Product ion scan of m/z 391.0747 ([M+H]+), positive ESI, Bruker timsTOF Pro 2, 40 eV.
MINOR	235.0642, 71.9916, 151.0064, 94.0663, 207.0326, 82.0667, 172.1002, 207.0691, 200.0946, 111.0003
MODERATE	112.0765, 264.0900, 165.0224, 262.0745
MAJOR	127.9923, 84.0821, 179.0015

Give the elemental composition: C16H15ClN6O2S. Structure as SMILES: O=C(Nc1cnns1)N1CCCC(c2nc(-c3ccc(Cl)cc3)no2)C1.
